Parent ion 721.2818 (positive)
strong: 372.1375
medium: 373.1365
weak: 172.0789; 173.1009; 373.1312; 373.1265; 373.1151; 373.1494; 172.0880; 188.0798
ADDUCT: [2M+Na]+
NEUTRAL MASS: 349.1460
FORMULA: C17H23N3O3S
SMILES: O(C)c1cc(C)c(S(=O)(=O)N(Cc2nccn2C)C2CC2)cc1C
INSTRUMENT: Bruker timsTOF Pro 2
COLLISION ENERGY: stepped 20/40/60 eV
CCS: 272.8
